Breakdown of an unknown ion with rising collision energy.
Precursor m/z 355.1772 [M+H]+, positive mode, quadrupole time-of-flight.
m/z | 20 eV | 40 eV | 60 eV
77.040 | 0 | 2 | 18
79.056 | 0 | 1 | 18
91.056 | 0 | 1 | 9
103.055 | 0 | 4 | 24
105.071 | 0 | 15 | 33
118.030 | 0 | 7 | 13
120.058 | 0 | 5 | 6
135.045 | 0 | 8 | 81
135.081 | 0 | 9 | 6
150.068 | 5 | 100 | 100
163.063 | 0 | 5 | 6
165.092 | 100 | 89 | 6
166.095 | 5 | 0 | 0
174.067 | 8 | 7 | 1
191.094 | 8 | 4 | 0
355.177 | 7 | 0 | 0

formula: C19H22N4O3
name: N-[1-(2,5-dimethoxyphenyl)ethyl]-1-ethyl-1H-1,2,3-benzotriazole-5-carboxamide
smiles: CCn1nnc2cc(C(=O)NC(C)c3cc(OC)ccc3OC)ccc21
